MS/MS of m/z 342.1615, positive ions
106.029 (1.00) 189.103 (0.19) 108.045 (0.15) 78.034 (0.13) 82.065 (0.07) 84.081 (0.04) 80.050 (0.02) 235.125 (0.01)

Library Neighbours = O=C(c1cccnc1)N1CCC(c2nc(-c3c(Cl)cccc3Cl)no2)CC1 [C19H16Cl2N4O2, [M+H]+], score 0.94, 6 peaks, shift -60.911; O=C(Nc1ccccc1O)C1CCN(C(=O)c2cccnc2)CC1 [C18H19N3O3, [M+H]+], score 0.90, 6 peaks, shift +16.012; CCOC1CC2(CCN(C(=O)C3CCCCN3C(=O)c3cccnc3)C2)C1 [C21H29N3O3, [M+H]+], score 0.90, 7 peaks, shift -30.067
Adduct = [M+H]+
Formula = C19H20FN3O2
Fragments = 189.103 C11H13N2O+; 84.081 C5H10N+; 82.065 C5H8N+; 78.034 C5H4N+
Smiles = C1CCCC(C(=O)N(C)c2ccc(F)cc2)N1C(=O)c1cccnc1
Name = N-(4-fluorophenyl)-N-methyl-1-(pyridine-3-carbonyl)piperidine-2-carboxamide
Instrument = Bruker timsTOF Pro 2
Collision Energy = 40 eV
Ccs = 186.3
